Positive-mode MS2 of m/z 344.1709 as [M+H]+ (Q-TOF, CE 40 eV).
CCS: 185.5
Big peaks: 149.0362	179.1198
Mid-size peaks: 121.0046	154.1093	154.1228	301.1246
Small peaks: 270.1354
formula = C17H21N5O3
smiles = COCCN1C(=O)NC2CN(c3cc(=O)n4ccccc4n3)CCC21
